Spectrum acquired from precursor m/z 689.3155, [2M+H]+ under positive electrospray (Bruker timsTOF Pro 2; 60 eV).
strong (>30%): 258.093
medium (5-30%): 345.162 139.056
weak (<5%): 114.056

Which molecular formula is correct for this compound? C19H21FN2O3. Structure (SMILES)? COc1ccc(CNc2ccc(C(=O)N3CCOCC3)cc2)cc1F.
